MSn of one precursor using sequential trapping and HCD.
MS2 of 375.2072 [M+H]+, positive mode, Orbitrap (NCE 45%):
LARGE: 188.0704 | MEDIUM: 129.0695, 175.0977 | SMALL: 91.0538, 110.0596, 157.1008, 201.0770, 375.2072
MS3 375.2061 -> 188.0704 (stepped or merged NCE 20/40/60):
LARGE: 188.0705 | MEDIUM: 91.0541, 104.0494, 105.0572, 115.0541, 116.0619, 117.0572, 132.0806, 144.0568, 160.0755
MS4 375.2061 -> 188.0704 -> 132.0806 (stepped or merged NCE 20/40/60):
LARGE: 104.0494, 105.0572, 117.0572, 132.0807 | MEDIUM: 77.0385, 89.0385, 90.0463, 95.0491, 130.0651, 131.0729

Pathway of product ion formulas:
C24H27N2O2+ -(C13H17N)-> C11H10NO2+ -(C2O2)-> C9H10N+
1. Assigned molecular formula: C24H26N2O2
2. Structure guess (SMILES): O=C1CCCc2cc(C(=O)N3CC(c4ccccc4)C4CCCC43)ccc2N1
